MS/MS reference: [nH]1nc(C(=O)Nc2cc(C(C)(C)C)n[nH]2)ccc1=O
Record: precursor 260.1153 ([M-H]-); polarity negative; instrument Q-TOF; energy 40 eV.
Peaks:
> 30 %:
95.025 [C4H3N2O-],164.083 [C8H10N3O-]
5–30 %:
138.104 [C7H12N3-],148.052 [C7H6N3O-],149.060,172.089,190.099,216.077
CCS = 166.9
